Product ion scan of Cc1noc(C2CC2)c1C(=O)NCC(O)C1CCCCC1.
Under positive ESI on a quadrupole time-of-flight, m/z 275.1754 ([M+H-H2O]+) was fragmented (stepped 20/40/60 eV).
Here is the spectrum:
| m/z | rel. int. | ion |
|---|---|---|
| 67.054 | 11 | C5H7+ |
| 69.034 | 13 | C4H5O+ |
| 79.055 | 3 | C6H7+ |
| 81.070 | 5 | C6H9+ |
| 82.029 | 16 | C4H4NO+ |
| 109.101 | 18 | C8H13+ |
| 122.060 | 6 | C7H8NO+ |
| 150.055 | 100 | C8H8NO2+ |
| 167.081 | 18 | C8H11N2O2+ |
| 179.082 | 6 | C9H11N2O2+ |
| 275.176 | 50 | C16H23N2O2+ |
